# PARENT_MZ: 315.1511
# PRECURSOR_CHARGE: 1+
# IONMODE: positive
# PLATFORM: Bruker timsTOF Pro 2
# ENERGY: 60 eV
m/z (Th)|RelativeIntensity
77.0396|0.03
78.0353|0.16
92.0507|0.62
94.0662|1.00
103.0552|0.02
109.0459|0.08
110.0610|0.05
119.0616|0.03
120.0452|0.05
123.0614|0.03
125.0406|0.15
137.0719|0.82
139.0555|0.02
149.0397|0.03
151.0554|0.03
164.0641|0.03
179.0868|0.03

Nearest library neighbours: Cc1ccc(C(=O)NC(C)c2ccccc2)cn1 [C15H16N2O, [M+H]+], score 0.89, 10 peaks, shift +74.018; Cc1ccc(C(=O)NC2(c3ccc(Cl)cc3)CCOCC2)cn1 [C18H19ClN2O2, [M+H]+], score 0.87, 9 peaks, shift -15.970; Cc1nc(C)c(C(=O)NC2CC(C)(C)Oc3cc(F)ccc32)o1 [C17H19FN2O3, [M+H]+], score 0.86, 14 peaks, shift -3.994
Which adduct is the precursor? [M+H]+
What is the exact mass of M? 314.1431
Neutral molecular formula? C18H19FN2O2
Formula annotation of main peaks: 151.0554 C9H8FO+; 125.0406 C7H6FO+; 109.0459 C7H6F+
SMILES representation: Cc1cncc(C(=O)NC2CC(C)(C)Oc3cc(F)ccc32)c1
